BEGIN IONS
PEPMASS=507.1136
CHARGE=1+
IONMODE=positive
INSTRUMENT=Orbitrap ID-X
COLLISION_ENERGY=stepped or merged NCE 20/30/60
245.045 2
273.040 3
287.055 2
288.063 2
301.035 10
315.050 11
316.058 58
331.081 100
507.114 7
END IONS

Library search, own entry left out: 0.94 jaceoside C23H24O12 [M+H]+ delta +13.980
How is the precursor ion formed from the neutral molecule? [M+H]+
Exact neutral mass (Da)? 506.1060
Molecular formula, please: C23H22O13
Give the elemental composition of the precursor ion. C23H23O13+
Can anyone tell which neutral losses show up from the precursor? C6H8O6 (an anhydro-hexuronic acid) to 331.081
Which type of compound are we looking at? Flavonoids / Flavonoid glycosides
Which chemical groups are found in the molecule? carboxylic acid; phenol; alcohol; methoxy; glycoside; benzene ring
Tentative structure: COc1cc(-c2oc3cc(OC4OC(C(=O)O)C(O)C(O)C4O)cc(O)c3c(=O)c2OC)ccc1O
